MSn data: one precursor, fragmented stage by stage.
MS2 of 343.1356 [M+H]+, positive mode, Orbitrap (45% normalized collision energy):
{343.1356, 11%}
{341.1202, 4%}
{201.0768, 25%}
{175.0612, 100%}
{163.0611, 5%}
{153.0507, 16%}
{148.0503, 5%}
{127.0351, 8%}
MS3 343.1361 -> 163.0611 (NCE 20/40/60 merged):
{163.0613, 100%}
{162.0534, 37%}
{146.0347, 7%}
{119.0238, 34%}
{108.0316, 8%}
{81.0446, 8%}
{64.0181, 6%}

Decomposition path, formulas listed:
C18H17F2N4O+ -(C11H10F2)-> C7H7N4O+
formula	C18H16F2N4O
smiles	O=c1[nH]cnc2c(N3CCC(c4ccc(F)c(F)c4)CC3)nccc12
